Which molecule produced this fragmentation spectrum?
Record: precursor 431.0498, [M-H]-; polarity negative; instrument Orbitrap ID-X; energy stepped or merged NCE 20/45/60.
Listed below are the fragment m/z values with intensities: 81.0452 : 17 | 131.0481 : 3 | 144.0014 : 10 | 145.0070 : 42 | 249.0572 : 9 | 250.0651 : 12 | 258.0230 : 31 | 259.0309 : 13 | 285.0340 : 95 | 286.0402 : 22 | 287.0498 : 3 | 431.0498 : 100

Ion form [M-H]-; neutral M computed as 431.0498 + 1.0073 = 432.0571.
Neutral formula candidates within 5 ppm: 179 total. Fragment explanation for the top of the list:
C11H13F4N6O6P +0.1 ppm, 100%
C18H14ClFN6O2S -0.2 ppm, 100%
C11H13F5N8OS2 -0.7 ppm, 100%
C18H14ClFN6O2S and C11H13F4N6O6P explain the fragments about equally well. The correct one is C18H14ClFN6O2S (-0.2 ppm, RDBE 14).
Top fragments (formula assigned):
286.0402 C12H8N5O2S-, loss of C6H5ClFN
81.0452 C4H5N2-, loss of C14H8ClFN4O2S
Fragment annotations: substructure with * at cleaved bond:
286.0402 *c1nc2ccccc2nc1NS(=O)(=O)c1cnn(C)c1
81.0452 *c1cnn(C)c1
Structure: Cn1cc(S(=O)(=O)Nc2nc3ccccc3nc2Nc2ccc(F)c(Cl)c2)cn1 (C18H14ClFN6O2S).
